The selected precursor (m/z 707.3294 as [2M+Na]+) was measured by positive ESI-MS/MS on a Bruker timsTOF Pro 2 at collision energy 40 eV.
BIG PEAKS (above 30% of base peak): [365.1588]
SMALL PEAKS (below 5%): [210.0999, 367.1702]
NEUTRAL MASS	342.1692
FORMULA	C18H22N4O3
FRAGMENTS	365.1588 C18H22N4NaO3+
SMILES	O=C(CN1CCCC1C(=O)O)NCc1ccccc1Cn1cccn1
